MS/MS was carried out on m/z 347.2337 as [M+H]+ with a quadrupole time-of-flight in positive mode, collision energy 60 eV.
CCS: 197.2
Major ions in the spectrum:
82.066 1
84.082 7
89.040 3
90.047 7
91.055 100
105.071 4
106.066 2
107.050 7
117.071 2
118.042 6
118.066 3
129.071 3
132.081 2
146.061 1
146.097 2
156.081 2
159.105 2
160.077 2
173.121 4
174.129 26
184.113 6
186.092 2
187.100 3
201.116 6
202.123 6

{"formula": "C20H30N2O3", "smiles": "CC(NCc1ccc(C(=O)N2CCCCC2)cc1)C1(O)CCOCC1"}
